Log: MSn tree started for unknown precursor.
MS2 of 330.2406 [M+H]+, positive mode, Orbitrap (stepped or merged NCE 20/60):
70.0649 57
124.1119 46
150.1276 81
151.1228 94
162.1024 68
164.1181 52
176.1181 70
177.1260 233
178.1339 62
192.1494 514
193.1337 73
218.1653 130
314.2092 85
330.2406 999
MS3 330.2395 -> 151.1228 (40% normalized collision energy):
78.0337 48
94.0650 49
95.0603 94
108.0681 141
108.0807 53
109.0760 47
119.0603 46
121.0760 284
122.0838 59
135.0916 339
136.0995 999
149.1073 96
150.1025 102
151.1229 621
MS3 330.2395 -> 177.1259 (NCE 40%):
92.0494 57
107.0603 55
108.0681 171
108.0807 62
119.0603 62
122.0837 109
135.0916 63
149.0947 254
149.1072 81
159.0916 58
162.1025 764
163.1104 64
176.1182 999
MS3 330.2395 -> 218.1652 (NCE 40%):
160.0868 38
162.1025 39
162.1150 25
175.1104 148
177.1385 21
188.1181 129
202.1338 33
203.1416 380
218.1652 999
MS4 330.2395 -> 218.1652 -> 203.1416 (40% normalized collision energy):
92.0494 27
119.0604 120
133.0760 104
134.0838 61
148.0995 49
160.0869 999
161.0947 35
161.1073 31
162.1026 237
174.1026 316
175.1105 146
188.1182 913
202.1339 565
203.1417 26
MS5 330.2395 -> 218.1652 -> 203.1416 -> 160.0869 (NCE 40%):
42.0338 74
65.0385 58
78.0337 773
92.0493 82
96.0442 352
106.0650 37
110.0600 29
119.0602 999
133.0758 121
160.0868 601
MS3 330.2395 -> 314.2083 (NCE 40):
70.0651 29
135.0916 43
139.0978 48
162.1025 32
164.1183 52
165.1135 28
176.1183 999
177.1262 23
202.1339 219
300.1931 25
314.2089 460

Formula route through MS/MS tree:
C17H28N7+ -(C8H13N5)-> C9H15N2+
C17H28N7+ -(C7H13N4)-> C10H15N3+
C17H28N7+ -(C4H8N4)-> C13H20N3+ -(CH3)-> C12H17N3+ -(C3H7)-> C9H10N3+
C17H28N7+ -(CH4)-> C16H24N7+
{"formula": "C17H27N7", "smiles": "Cc1nc(N2CCN(CCn3nccn3)CC2)cc(C(C)(C)C)n1"}
